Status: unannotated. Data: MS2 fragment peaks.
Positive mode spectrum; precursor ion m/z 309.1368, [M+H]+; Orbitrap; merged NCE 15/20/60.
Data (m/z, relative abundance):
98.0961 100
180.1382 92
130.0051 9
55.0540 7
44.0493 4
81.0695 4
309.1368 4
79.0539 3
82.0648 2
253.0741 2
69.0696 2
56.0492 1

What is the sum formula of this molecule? C16H21ClN2O2
Structure, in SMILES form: O=C(CC1CC1)N1CCC(COc2ccncc2Cl)CC1
Assigned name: 1-(4-{[(3-chloropyridin-4-yl)oxy]methyl}piperidin-1-yl)-2-cyclopropylethan-1-one
